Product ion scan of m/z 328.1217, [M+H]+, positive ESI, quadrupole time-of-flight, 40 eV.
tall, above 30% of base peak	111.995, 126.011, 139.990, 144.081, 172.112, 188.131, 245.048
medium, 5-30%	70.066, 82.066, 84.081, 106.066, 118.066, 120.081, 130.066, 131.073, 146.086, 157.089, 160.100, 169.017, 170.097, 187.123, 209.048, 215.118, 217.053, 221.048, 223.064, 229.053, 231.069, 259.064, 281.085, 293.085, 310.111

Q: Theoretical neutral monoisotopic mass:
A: 327.1138
Q: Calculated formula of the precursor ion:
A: C18H19ClN3O+
Q: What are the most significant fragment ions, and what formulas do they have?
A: 259.064 C14H12ClN2O+, 245.048 C13H10ClN2O+, 188.131 C12H16N2+, 172.112 C12H14N+, 157.089 C11H11N+, 144.081 C10H10N+, 139.990 C6H3ClNO+, 111.995 C5H3ClN+
Q: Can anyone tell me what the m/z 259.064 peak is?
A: C14H12ClN2O+
Q: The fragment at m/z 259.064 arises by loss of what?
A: C4H7N
Q: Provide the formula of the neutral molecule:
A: C18H18ClN3O
Q: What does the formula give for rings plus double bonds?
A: 11
Q: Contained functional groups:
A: amide, tertiary amine, benzene ring, pyridine, pyrrolidine, aryl chloride
Q: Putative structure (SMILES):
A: O=C(c1ccc(Cl)cn1)N1CC2CCCN2Cc2ccccc21
